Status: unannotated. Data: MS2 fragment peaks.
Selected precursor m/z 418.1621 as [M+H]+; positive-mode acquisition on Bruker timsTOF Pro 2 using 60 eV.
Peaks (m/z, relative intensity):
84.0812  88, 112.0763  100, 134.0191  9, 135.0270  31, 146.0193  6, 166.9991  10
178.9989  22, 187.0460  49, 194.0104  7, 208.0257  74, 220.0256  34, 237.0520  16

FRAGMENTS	237.0520 C11H13N2S2+; 220.0256 C11H10NS2+; 208.0257 C10H10NS2+; 194.0104 C9H8NS2+; 187.0460 C11H9NS+; 178.9989 C9H7S2+; 112.0763 C6H10NO+; 84.0812 C5H10N+
FORMULA	C21H27N3O2S2
SMILES	CCCC(=O)N1CCCC(C(=O)N2CCc3sc(-c4csc(C)n4)cc3C2)C1
NAME	1-{3-[2-(2-methyl-1,3-thiazol-4-yl)-4H,5H,6H,7H-thieno[3,2-c]pyridine-5-carbonyl]piperidin-1-yl}butan-1-one
